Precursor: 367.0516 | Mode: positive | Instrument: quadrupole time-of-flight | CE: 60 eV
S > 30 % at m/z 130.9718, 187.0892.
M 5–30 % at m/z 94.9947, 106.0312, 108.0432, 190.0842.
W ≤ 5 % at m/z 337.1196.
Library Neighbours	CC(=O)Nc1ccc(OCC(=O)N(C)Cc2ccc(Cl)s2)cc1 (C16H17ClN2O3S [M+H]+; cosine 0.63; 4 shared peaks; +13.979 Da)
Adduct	[M+H]+
Candidate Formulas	C16H15ClN2O4S (+0.6 ppm), C10H18F3N2O3PS2 (-1.5 ppm), C8H11ClF4N6O4 (-6.3 ppm), C12H25Cl2O2PS2 (+8.9 ppm); 173 CHNOPSFCl formulas within 10 ppm
Formula	C16H15ClN2O4S
Precursor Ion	C16H16ClN2O4S+
Smiles	CN(Cc1ccc(Cl)s1)C(=O)COc1cccc2c1NC(=O)CO2
